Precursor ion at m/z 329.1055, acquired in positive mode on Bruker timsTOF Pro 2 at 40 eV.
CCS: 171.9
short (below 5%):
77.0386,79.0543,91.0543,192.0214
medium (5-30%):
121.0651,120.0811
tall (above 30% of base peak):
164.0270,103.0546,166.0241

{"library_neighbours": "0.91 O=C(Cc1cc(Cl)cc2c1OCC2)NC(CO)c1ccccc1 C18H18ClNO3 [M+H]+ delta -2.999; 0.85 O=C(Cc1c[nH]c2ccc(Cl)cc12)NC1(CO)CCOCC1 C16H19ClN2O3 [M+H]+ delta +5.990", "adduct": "[M+H]+", "formula": "C18H17ClN2O2", "diagnostic_ions": "91.0543 = benzyl/tropylium, 77.0386 = phenyl", "smiles": "O=C(Cc1c[nH]c2ccc(Cl)cc12)NC(CO)c1ccccc1", "name": "2-(5-chloro-1H-indol-3-yl)-N-(2-hydroxy-1-phenylethyl)acetamide"}
